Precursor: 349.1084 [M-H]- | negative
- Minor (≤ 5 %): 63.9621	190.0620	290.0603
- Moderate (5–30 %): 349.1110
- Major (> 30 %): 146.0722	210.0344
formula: C14H18N6O3S
fragments: 210.0344 C8H8N3O2S-; 146.0722 C8H8N3-
smiles: COCCn1cc(NS(=O)(=O)c2cnc3c(c2)c(C)nn3C)cn1
instrument: Orbitrap ID-X
collision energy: NCE 45
